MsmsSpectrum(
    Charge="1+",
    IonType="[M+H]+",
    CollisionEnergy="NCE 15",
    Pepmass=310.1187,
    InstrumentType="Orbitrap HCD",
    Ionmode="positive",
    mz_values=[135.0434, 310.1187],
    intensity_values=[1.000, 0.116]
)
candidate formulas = C17H15N3O3 (+0.3 ppm), C15H17F2N3S (+1.0 ppm), C10H15N9OS (-2.0 ppm), C9H19N5O5S (+2.4 ppm), C12H24ClN3S2 (+4.5 ppm); 20 CHNOPSFCl formulas within 5 ppm
formula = C17H15N3O3
fragments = 135.0434 C8H7O2+
rdbe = 12
smiles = N(Cc1ccc2c(c1)OCO2)C(=O)c1cn2cc(C)ccc2n1
name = N-[(2H-1,3-BENZODIOXOL-5-YL)METHYL]-6-METHYLIMIDAZO[1,2-A]PYRIDINE-2-CARBOXAMIDE
